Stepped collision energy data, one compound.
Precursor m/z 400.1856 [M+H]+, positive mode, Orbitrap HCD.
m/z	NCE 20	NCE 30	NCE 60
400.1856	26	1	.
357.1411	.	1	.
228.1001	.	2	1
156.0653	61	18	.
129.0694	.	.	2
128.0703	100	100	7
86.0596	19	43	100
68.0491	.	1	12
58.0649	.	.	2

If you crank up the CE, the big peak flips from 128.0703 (C6H10NO2+) to 86.0596 (C4H8NO+).
1. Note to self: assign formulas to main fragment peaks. 156.0653 C7H10NO3+, 128.0703 C6H10NO2+, 86.0596 C4H8NO+, 68.0491 C4H6N+
2. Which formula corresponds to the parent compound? C19H24F3N3O3
3. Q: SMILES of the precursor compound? CC(=O)N1CC(O)CC1C(=O)NC1CN(CC(F)(F)F)CC1c1ccccc1
